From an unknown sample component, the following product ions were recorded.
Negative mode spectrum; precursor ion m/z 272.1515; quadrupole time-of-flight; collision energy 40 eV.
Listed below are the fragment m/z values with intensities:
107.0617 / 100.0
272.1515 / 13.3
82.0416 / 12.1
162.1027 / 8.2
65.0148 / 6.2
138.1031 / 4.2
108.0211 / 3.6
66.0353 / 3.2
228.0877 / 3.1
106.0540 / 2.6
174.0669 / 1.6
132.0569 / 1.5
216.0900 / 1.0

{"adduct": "[M-H]-", "neutral_mass": "273.1590", "precursor_ion": "C14H18N5O-", "formula": "C14H19N5O", "rdbe": "8", "smiles": "CC(C)Cn1nccc1NC(=O)c1cc(C2CC2)[nH]n1", "name": "5-cyclopropyl-N-[1-(2-methylpropyl)-1H-pyrazol-5-yl]-1H-pyrazole-3-carboxamide"}
